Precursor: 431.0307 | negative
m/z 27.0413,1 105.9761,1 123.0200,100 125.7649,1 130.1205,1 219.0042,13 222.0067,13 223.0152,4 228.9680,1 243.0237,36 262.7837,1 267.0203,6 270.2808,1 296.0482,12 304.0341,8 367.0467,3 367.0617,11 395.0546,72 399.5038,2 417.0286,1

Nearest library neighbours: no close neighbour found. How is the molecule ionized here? [M+Cl]-. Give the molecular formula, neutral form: C15H11F3N6O2S. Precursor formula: C15H11ClF3N6O2S-. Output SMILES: Cc1sc(NC(=O)c2cn(CC(N)=O)nn2)nc1-c1c(F)cc(F)cc1F. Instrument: Bruker timsTOF Pro 2. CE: 20/40/60 eV combined. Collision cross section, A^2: 204.7.
